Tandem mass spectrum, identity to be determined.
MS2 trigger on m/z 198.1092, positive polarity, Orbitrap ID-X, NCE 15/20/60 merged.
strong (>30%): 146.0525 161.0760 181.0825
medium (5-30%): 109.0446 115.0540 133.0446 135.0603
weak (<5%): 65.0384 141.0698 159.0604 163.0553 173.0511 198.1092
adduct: [M+H]+
neutral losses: H3N (ammonia) to 181.0825
formula: C11H13F2N
name: Mofegiline
smiles: NCC(=CF)CCc1ccc(F)cc1
